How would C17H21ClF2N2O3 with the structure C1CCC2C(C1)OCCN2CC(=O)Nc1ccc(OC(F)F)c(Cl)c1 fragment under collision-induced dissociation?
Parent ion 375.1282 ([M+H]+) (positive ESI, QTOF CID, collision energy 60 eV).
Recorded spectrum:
72.045 [6%]
79.055 [10%]
81.071 [13%]
86.060 [10%]
110.097 [16%]
154.124 [100%]
156.022 [19%]
206.019 [22%]
